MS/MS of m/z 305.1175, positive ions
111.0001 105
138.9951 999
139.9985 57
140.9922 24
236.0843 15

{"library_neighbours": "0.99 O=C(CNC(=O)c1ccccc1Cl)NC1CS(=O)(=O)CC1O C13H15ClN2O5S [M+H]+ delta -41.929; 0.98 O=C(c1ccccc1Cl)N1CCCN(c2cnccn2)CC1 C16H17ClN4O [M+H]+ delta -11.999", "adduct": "[M+H]+", "formula": "C15H17ClN4O", "groups": "amide, benzene ring, aryl chloride", "smiles": "O=C(c1ccccc1Cl)N1CCCC(n2ccnn2)CC1", "instrument": "Bruker timsTOF Pro 2", "collision_energy": "40 eV"}
